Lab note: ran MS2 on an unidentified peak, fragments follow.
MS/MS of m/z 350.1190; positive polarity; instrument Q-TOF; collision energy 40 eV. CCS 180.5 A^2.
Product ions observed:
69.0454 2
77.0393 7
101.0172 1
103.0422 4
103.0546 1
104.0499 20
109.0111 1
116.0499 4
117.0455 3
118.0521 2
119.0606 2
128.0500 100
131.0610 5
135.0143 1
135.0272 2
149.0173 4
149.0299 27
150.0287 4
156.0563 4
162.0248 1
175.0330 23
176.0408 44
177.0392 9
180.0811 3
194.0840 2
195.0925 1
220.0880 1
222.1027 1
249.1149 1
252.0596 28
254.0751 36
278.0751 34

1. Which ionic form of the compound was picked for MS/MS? [M+H]+
2. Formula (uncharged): C17H15N7S
3. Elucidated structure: Cn1nnc(CSc2nnc(-c3ccccc3)n2-c2ccccc2)n1
